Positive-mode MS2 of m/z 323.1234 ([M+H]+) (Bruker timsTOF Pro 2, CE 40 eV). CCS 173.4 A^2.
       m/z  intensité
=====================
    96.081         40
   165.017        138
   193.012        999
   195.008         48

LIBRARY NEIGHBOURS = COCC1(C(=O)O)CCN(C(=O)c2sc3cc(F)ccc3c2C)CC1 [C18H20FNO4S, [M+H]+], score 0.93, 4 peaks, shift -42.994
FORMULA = C16H19FN2O2S
FRAGMENTS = 193.012 C10H6FOS+; 165.017 C9H6FS+; 96.081 C6H10N+
SMILES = Cc1c(C(=O)N2CCC(O)(CN)CC2)sc2cc(F)ccc12
